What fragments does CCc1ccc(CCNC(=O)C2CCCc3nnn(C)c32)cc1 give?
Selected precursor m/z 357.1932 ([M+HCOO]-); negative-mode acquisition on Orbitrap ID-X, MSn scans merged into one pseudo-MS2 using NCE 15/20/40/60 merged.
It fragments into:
44.9977 / 100
134.0723 / 10 <C7H8N3->
136.0880 / 10 <C7H10N3->
311.1879 / 45 <C18H23N4O->
